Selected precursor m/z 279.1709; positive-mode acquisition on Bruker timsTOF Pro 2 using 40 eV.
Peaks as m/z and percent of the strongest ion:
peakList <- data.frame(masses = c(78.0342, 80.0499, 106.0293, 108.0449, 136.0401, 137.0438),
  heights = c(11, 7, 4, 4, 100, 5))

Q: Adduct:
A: [M+H]+
Q: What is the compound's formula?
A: C15H22N2O3
Q: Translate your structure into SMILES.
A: CCC(NC(=O)c1cccnc1OC)C1CCOCC1
